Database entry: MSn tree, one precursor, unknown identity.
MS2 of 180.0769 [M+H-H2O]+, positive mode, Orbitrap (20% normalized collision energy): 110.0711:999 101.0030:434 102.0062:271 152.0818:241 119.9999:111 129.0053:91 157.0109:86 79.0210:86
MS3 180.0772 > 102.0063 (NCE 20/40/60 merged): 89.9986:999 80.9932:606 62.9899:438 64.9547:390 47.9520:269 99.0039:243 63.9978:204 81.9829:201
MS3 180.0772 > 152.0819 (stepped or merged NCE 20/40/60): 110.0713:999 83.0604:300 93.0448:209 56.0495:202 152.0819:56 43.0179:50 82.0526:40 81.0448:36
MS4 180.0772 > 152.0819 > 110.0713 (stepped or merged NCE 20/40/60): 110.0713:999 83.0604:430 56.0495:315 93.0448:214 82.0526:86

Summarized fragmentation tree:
C8H10N3O2+ -(CO)-> C7H10N3O+ -(C2H2O)-> C5H8N3+
- Elemental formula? C8H11N3O3
- Compound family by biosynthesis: Amino acids and Peptides / Small peptides
- Structure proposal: c1nc[nH]c1CC(NC(C)=O)C(=O)O
- Title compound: N-Acetyl-L-histidine
